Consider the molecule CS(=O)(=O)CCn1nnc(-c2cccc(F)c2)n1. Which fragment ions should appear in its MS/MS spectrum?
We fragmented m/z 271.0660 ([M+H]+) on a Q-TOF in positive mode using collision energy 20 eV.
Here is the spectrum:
271.067 100 C10H12FN4O2S+
243.061 54
191.073 33 C9H8FN4+
165.058 8 C7H6FN4+
137.052 4
122.027 9
107.017 89 C3H7O2S+
78.985 31 CH3O2S+
